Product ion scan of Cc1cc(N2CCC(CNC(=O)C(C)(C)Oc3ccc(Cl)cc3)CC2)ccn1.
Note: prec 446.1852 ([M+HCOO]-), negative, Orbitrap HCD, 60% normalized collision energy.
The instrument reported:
strong (>30%): 44.998 126.011 126.995
medium (5-30%): 107.061 175.123 [C11H15N2-] 187.123
